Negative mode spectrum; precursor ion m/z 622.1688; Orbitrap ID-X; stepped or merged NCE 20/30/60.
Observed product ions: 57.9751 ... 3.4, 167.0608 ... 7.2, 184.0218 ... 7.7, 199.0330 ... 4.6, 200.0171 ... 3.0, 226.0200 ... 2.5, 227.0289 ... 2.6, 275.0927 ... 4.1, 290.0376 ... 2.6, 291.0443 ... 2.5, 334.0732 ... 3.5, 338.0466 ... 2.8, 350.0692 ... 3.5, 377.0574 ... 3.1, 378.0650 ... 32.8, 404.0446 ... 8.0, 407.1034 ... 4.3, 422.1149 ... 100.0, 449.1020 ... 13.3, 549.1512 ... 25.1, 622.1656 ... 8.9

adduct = [M-H]-
formula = C29H27F2N7O5S
groups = methoxy; tertiary amine; urea; benzene ring; thiophene; pyrimidine; aryl fluoride
smiles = CONC(=O)Nc1ccc(-c2sc3c(c2CN(C)C)c(=O)n(-c2ccc(OC)nn2)c(=O)n3Cc2c(F)cccc2F)cc1
name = Relugolix
